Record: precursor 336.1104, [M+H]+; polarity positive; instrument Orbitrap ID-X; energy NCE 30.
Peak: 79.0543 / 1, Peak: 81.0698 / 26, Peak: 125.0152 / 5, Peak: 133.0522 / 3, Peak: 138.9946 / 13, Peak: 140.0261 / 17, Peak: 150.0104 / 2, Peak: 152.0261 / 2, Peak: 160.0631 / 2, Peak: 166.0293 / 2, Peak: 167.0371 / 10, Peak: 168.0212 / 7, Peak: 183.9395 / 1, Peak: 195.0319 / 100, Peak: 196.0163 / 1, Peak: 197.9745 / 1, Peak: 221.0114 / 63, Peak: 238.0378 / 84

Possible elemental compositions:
C14H20ClF2N3S (-1.0 ppm), C16H18ClN3O3 (-1.6 ppm), C11H21ClF3N3OS (-4.4 ppm), C10H23Cl2N3O5 (+4.9 ppm); 35 CHNOPSFCl formulas within 5 ppm
What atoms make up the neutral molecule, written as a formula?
C16H18ClN3O3
Which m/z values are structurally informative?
125.0152 = chlorobenzyl
Which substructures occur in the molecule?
alcohol; urea; benzene ring; aryl chloride
Suggested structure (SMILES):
O=C(Nc1cc(-c2cccc(Cl)c2)on1)NC1CCC(O)CC1
